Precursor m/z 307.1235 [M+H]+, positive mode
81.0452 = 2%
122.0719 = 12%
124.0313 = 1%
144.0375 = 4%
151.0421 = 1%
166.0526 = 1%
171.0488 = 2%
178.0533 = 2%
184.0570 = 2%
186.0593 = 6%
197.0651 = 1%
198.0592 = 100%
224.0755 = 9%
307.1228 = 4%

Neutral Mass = 306.1153
Formula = C12H12F2N8
Groups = pyrimidine
Smiles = Cc1nc(C2CN(c3cc(C(F)F)nc4ncnn34)C2)n[nH]1
Instrument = Bruker timsTOF Pro 2
Collision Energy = 40 eV
Ccs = 170.7
